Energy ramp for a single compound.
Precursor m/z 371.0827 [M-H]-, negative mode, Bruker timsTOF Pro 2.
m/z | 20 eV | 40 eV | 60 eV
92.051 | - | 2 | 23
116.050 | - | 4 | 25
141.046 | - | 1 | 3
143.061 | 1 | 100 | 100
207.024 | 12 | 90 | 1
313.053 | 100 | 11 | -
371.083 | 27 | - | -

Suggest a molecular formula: C17H16N4O4S. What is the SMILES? NC(=O)COc1ccc(NS(=O)(=O)c2cnn(-c3ccccc3)c2)cc1.
